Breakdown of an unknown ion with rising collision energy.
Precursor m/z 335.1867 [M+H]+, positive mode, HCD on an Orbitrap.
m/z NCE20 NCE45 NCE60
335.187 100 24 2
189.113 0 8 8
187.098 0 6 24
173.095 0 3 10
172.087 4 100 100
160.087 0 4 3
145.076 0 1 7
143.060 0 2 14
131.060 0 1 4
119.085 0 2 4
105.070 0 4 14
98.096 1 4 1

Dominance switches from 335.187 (C20H23N4O+) to 172.087 (C10H10N3+) across the collision energy range.
FRAGMENTS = 187.098 C10H11N4+; 173.095 C10H11N3+; 172.087 C10H10N3+; 143.060 C9H7N2+; 105.070 C8H9+
FORMULA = C20H22N4O
SMILES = Cc1ccccc1CCC(=O)NCc1ccc(-c2cnn(C)c2)nc1
